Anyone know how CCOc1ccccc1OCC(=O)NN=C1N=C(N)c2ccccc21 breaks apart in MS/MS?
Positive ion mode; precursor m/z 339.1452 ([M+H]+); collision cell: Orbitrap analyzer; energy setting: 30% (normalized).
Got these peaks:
(123.044 | 5) (C7H7O2+)
(129.045 | 5) (C8H5N2+)
(145.063 | 5) (C8H7N3+)
(146.071 | 13) (C8H8N3+)
(151.075 | 16) (C9H11O2+)
(156.056 | 10) (C9H6N3+)
(157.063 | 6) (C9H7N3+)
(158.071 | 56) (C9H8N3+)
(159.079 | 35) (C9H9N3+)
(160.074 | 10) (C8H8N4+)
(161.082 | 53) (C8H9N4+)
(173.082 | 100) (C9H9N4+)
(185.058 | 13) (C10H7N3O+)
(201.077 | 27) (C10H9N4O+)
(202.085 | 17) (C10H10N4O+)
(339.145 | 16) (C18H19N4O3+)
